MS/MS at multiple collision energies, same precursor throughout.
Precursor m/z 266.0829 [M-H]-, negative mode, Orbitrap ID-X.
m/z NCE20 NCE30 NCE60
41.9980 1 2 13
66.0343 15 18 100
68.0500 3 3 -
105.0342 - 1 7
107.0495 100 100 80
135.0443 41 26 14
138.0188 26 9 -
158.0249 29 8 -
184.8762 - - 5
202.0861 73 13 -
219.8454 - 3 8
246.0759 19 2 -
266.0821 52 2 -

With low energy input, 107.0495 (C7H7O-) is the prominent product ion; with high energy input, 66.0343 (C4H4N-) is.
Which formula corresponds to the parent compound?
C13H14FNO4
Deduced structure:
O=C(O)C1CC(F)CN1C(=O)OCc1ccccc1
